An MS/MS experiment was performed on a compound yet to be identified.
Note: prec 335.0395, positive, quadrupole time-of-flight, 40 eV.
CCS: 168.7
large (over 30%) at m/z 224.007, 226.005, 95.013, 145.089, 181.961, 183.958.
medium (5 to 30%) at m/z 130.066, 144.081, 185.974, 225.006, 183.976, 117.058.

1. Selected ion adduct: [M+H]+
2. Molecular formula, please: C15H15BrN2O2
3. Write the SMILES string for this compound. O=C(NC1CCN(c2ccc(Br)cc2)C1)c1ccco1
